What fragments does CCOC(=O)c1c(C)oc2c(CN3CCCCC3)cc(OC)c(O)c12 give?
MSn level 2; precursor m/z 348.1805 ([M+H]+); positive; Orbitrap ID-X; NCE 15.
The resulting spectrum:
263.0914 100
235.0601 7
86.0962 7
